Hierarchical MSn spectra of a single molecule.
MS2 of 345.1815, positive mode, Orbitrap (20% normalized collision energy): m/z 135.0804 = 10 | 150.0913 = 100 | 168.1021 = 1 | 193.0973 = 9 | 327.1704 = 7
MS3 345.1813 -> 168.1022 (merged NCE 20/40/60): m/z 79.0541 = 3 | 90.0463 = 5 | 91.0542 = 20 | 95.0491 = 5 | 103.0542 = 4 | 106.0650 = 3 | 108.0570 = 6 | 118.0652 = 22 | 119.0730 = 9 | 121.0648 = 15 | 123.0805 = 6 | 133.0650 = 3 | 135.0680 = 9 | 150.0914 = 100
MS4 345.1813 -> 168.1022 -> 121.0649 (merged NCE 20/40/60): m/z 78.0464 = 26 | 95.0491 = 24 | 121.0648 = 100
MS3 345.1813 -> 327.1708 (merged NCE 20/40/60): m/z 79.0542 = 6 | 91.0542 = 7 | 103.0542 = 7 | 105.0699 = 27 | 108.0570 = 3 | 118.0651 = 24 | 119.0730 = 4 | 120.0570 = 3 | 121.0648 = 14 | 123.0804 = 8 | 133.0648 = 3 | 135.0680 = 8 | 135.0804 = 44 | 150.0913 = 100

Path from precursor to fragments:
C19H25N2O4+ -(C10H11NO2)-> C9H14NO2+ -(CH5NO)-> C8H9O+
C19H25N2O4+ -(H2O)-> C19H23N2O3+
ADDUCT: [M+H]+
FORMULA: C19H24N2O4
SMILES: COc1cccc(C(O)CNC(=O)NC(C)c2cccc(OC)c2)c1
